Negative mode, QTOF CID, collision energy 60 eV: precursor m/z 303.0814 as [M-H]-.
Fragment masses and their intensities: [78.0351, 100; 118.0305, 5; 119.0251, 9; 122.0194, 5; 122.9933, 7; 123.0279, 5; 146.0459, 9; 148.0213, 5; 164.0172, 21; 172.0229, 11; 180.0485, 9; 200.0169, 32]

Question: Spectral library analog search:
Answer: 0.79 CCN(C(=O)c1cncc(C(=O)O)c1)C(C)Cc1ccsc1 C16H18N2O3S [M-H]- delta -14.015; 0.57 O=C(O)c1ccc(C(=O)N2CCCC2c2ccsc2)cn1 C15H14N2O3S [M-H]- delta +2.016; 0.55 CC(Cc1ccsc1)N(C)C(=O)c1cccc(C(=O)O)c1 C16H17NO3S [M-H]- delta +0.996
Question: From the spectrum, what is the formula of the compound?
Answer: C15H16N2O3S
Question: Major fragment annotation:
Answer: 180.0485 C9H10NOS-, 164.0172 C8H6NOS-, 123.0279 C7H7S-, 119.0251 C6H3N2O-, 78.0351 C5H4N-
Question: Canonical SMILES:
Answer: CC(Cc1ccsc1)N(C)C(=O)c1ccc(C(=O)O)nc1
